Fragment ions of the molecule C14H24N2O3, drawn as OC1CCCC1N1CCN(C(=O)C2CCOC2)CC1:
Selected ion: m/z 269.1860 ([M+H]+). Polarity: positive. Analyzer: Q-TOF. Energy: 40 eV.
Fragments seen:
strong (>30%): 87.092 [C4H11N2+] 153.139 [C9H17N2+] 168.103 [C9H14NO2+] 171.150 [C9H19N2O+]
medium (5-30%): 67.054 [C5H7+] 71.049 [C4H7O+] 85.076 [C4H9N2+] 98.060 [C5H8NO+] 99.044 [C5H7O2+] 110.096 [C7H12N+] 128.107 [C7H14NO+] 138.091 [C8H12NO+] 142.087 [C7H12NO2+] 151.124 [C9H15N2+] 169.134 [C9H17N2O+] 226.143 [C12H20NO3+]
Collision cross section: 167.3
